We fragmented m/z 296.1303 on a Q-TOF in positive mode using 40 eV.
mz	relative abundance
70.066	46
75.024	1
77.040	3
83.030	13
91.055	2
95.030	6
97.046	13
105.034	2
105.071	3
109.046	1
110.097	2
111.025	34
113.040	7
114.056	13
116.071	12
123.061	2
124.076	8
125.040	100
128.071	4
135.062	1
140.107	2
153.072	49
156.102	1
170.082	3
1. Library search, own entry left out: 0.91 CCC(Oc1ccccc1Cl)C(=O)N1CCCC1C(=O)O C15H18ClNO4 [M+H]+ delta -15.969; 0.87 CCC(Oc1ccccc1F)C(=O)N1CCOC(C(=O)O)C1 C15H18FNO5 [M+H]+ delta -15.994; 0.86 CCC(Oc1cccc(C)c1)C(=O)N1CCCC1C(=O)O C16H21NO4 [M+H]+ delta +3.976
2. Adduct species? [M+H]+
3. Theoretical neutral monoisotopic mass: 295.1220
4. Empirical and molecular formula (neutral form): C15H18FNO4
5. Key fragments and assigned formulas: 153.072 C9H10FO+; 125.040 C7H6FO+; 111.025 C6H4FO+; 83.030 C5H4F+; 70.066 C4H8N+
6. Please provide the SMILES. C(=O)(C(CC)Oc1ccccc1F)N1CCCC1C(=O)O
